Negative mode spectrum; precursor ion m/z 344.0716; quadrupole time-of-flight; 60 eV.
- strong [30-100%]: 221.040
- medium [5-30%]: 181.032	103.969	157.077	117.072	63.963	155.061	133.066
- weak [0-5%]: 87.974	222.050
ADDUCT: [M-H]-
FORMULA: C16H15N3O4S
SMILES: n1nc(NS(=O)(=O)c2ccc3c(c2)CCC3)oc1-c1ccoc1C
